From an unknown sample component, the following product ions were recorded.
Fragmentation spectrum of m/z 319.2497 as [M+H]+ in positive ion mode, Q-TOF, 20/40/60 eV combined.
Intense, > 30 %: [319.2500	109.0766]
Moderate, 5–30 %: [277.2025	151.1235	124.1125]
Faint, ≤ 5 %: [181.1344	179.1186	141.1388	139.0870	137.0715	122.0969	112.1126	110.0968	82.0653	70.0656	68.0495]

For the [M+H]+ case the neutral comes to 319.2497 - 1.0073 = 318.2424 Da.
9 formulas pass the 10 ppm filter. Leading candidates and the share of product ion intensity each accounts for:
C18H30N4O +1.5 ppm, 100%
C15H31FN4O2 -2.1 ppm, 15%
C11H27FN10 +6.3 ppm, 92%
The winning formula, C18H30N4O, shows a +1.5 ppm deviation and RDBE 6.
Fragment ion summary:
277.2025 C15H25N4O+, loss of propene (C3H6)
151.1235 C9H15N2+, loss of C9H16N2O
137.0715 C7H9N2O+, loss of C11H22N2
124.1125 C8H14N+, loss of C10H17N3O
109.0766 C6H9N2+, loss of C12H22N2O
Each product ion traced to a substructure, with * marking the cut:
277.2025 *N1CCC(CNC(=O)Cc2c(C)nn(C(C)C)c2C)C1
151.1235 *Cc1c(C)nn(C(C)C)c1C
137.0715 *C(=O)Cc1c(C)nn(*)c1C
124.1125 *CC1CCN(C2CC2)C1
Spectrum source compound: Cc1nn(C(C)C)c(C)c1CC(=O)NCC1CCN(C2CC2)C1, C18H30N4O.
